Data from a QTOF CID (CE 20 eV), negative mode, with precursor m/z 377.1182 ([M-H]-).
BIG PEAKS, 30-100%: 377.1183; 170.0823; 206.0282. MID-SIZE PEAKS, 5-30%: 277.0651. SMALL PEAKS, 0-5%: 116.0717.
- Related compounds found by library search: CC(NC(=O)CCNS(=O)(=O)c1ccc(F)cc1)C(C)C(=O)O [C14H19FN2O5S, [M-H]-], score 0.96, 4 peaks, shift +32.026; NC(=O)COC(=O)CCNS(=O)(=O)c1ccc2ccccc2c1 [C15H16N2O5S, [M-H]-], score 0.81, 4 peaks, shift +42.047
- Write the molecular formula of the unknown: C18H22N2O5S
- Annotated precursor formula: C18H21N2O5S-
- Peak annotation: 277.0651 C13H13N2O3S-; 206.0282 C10H8NO2S-; 170.0823 C8H12NO3-; 116.0717 C5H10NO2-
- Which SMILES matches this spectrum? c12ccccc1ccc(S(=O)(=O)NCCC(=O)NCC(C)(C)C(=O)O)c2
